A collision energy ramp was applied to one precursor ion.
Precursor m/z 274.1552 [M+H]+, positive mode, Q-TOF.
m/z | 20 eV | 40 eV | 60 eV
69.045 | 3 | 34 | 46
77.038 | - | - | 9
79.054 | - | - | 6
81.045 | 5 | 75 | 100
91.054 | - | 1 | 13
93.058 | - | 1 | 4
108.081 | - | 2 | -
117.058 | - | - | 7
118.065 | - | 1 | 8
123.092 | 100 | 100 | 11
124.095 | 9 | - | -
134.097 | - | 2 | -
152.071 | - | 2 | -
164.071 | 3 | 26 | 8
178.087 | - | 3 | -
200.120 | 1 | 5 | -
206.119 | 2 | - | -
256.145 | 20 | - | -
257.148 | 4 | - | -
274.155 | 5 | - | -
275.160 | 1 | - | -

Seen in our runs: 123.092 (C7H11N2+) tops the low-energy scan, 81.045 (C4H5N2+) tops the high-energy scan.
Major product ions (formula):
256.145 C15H18N3O+, 164.071 C9H10NO2+, 123.092 C7H11N2+, 91.054 C7H7+, 81.045 C4H5N2+, 69.045 C3H5N2+
What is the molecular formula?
C15H19N3O2
Substance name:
3-methyl-5-{[4-(1H-pyrazol-1-yl)butan-2-yl]amino}benzoic acid
Canonical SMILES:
Cc1cc(NC(C)CCn2cccn2)cc(C(=O)O)c1
